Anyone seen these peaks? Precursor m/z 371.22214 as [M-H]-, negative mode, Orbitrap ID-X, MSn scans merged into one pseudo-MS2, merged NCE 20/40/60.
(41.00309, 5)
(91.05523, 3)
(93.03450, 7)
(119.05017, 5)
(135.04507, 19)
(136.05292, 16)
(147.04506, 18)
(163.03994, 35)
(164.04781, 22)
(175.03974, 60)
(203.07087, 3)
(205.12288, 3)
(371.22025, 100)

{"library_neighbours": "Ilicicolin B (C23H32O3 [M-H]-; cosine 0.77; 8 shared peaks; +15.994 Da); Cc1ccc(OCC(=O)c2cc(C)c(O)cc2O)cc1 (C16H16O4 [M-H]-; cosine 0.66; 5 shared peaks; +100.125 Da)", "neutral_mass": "372.2301", "formula": "C23H32O4", "class": "Carbonyl compounds", "name": "LL-Z1272.Episilon", "smiles": "CC(=CCc1c(O)cc(C)c(C=O)c1O)CCC1(C)C(C)CCC(=O)C1C"}
